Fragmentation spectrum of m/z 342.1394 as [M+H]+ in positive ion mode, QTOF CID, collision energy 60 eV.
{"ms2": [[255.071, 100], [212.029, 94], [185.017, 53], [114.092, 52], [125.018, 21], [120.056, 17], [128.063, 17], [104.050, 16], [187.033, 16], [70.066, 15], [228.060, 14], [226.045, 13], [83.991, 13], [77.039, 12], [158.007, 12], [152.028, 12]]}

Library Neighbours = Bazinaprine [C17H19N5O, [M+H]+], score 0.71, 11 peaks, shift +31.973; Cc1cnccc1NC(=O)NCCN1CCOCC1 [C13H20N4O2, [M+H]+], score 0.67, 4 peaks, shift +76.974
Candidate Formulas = C15H24N3O2PS (-1.6 ppm), C17H19N5OS (+3.2 ppm), C14H23N5OS2 (-6.7 ppm); 54 CHNOPSFCl formulas within 10 ppm
Formula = C17H19N5OS
Precursor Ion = C17H20N5OS+
Fragments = 255.071 C13H11N4S+; 226.045 C12H8N3S+; 212.029 C11H6N3S+; 114.092 C6H12NO+; 77.039 C6H5+; 70.066 C4H8N+
Diagnostic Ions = 77.039 = phenyl
Groups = tertiary amine; benzene ring; morpholine; pyrimidine
Smiles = c1ccc(-c2nsc3c(NCCN4CCOCC4)ncnc23)cc1
